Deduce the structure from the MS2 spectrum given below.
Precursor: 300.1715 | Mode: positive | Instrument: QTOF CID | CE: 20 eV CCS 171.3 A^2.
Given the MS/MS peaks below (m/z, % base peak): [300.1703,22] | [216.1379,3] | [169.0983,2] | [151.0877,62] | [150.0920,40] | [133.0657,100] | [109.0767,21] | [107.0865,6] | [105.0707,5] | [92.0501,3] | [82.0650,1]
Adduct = [M+H]+
Formula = C17H21N3O2
Smiles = CC(NC(=O)c1cc(C)ccc1C)(c1noc(C)n1)C1CC1
